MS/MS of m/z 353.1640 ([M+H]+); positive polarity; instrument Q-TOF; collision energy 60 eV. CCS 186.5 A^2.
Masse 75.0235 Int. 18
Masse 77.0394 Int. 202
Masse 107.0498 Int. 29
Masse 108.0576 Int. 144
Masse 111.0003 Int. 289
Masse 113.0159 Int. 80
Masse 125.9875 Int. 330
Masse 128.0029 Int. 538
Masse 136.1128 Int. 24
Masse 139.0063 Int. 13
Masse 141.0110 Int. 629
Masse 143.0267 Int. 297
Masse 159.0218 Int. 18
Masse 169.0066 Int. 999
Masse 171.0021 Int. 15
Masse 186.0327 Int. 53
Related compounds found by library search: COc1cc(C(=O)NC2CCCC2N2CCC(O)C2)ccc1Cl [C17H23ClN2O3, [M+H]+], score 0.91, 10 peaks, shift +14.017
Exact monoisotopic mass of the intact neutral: 352.1554
Empirical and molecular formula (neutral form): C18H25ClN2O3
Peak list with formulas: 169.0066 C8H6ClO2+, 141.0110 C7H6ClO+, 128.0029 C6H5ClO+
Which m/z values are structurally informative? 77.0394 = phenyl
Best-matching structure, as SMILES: COc1cc(C(=O)NC2CCCC2N2CCC(OC)C2)ccc1Cl
Compound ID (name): 4-chloro-3-methoxy-N-[(1R,2S)-2-(3-methoxypyrrolidin-1-yl)cyclopentyl]benzamide
